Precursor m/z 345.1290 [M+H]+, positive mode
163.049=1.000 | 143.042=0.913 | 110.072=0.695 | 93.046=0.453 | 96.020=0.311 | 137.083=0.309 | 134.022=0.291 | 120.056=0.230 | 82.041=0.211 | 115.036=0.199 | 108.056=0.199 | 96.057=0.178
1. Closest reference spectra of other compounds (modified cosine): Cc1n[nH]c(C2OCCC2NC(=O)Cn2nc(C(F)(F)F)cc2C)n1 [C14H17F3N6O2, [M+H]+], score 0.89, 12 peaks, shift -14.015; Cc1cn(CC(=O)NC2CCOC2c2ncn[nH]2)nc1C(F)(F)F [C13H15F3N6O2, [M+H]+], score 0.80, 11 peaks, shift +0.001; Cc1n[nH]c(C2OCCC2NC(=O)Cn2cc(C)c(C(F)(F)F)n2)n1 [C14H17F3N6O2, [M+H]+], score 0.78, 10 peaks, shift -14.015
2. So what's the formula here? C13H15F3N6O2
3. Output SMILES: Cc1cc(C(F)(F)F)nn1CC(=O)NC1CCOC1c1ncn[nH]1
4. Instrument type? Bruker timsTOF Pro 2
5. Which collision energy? 60 eV
6. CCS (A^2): 168.0
